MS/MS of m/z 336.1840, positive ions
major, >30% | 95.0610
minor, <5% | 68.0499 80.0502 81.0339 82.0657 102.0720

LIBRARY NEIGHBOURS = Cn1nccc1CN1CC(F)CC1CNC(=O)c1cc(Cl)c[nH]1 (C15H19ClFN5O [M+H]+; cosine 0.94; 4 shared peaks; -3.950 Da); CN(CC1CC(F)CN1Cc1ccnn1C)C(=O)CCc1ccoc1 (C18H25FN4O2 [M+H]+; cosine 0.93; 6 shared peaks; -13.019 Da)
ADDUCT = [M+H]+
NEUTRAL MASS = 335.1758
CANDIDATE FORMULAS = C17H26N3O2P (+1.4 ppm), C15H27ClFN3O2 (-2.6 ppm), C16H22FN5O2 (+2.9 ppm), C16H31ClNO2P (-4.1 ppm), C13H23F6N3 (-8.6 ppm); 27 CHNOPSFCl formulas within 10 ppm
FORMULA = C16H22FN5O2
PRECURSOR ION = C16H23FN5O2+
SMILES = Cn1nccc1CN1CC(F)CC1CNC(=O)NCc1ccoc1
NAME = 3-{[(2S,4S)-4-fluoro-1-[(1-methyl-1H-pyrazol-5-yl)methyl]pyrrolidin-2-yl]methyl}-1-[(furan-3-yl)methyl]urea
INSTRUMENT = Bruker timsTOF Pro 2
COLLISION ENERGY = 60 eV
CCS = 176.3
